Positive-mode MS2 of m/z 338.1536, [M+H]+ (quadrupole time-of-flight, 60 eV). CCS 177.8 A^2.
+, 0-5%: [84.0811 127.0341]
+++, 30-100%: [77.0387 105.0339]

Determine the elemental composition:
C16H23N3O3S
Assigned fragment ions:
105.0339 C7H5O+, 77.0387 C6H5+
Top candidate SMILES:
O=C(c1ccccc1)N1CCN(S(=O)(=O)N2CCCCC2)CC1
Which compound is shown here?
1-benzoyl-4-(piperidine-1-sulfonyl)piperazine
